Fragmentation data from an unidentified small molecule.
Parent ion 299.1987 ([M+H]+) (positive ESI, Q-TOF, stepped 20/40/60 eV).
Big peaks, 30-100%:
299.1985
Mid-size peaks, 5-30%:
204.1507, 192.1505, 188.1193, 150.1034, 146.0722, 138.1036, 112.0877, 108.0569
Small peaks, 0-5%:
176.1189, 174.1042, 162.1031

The [M+H]+ assignment implies a neutral mass of 299.1987 - 1.0073 = 298.1914 Da.
15 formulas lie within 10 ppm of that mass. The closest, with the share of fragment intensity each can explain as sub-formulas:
C13H23FN6O -1.1 ppm, 81%
C16H22N6 +2.8 ppm, 100%
C20H26O2 -6.2 ppm, 95%
C15H26N2O4 +7.3 ppm, 73%
C13H26N6S -8.5 ppm, 78%
Selected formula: C16H22N6 (error +2.8 ppm, RDBE 9).
Going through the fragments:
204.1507 C12H18N3+, loss of C4H5N3
192.1505 C11H18N3+, loss of C5H5N3
188.1193 C11H14N3+, loss of C5H9N3
150.1034 C8H12N3+, loss of C8H11N3
146.0722 C8H8N3+, loss of C8H15N3
112.0877 C5H10N3+, loss of C11H13N3
108.0569 C5H6N3+, loss of C11H17N3
Proposed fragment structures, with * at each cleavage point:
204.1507 *CC(c1nc(C(C)C)n[nH]1)C(C*)C1CC1
188.1193 *C1CN(c2cnccn2)CC1C1CC1
146.0722 *C1CN(c2cnccn2)CC1*
112.0877 *c1nc(C(C)C)n[nH]1
Structure: CC(C)c1n[nH]c(C2CN(c3cnccn3)CC2C2CC2)n1 (C16H22N6).
